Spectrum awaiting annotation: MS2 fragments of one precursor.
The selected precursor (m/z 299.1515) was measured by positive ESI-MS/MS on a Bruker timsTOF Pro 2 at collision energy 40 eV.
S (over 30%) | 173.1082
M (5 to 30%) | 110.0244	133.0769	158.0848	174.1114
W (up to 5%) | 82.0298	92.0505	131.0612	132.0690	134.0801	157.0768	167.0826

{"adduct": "[M+H]+", "neutral_mass": "298.1430", "precursor_ion": "C16H19N4O2+", "fragments": "173.1082 C11H13N2+; 158.0848 C10H10N2+; 133.0769 C8H9N2+; 132.0690 C8H8N2+; 110.0244 C5H4NO2+", "formula": "C16H18N4O2", "rdbe": "10", "groups": "amide; benzene ring; imidazole", "smiles": "c12ccccc1n(C)c(C(C)(C)NC(=O)c1cc(C)no1)n2"}
